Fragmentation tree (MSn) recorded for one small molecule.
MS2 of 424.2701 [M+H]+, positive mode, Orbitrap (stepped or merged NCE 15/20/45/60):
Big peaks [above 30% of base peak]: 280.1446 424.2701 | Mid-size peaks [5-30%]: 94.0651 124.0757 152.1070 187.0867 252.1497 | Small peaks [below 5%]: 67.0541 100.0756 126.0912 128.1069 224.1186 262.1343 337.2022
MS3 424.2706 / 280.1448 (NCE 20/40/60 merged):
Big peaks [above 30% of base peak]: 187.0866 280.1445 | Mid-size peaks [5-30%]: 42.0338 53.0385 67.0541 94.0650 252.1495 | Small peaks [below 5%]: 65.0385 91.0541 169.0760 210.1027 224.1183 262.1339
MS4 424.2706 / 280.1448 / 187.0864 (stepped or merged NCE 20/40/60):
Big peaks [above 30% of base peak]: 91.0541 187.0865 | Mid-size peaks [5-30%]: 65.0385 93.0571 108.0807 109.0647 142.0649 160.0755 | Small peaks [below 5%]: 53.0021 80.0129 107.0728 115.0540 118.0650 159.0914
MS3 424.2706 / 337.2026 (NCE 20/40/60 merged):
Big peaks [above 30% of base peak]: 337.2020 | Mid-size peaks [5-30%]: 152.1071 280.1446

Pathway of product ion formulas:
C24H34N5O2+, minus C7H16N2O gives C17H18N3O+
C24H34N5O2+, minus C4H9NO gives C20H25N4O+
Q: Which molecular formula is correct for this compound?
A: C24H33N5O2
Q: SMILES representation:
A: O1CCN(CCCNC(=O)C2CCCN(c3ccc(-c4ccc(C)cc4)nn3)C2)CC1
Q: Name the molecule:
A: 1-[6-(4-METHYLPHENYL)PYRIDAZIN-3-YL]-N-[3-(MORPHOLIN-4-YL)PROPYL]PIPERIDINE-3-CARBOXAMIDE
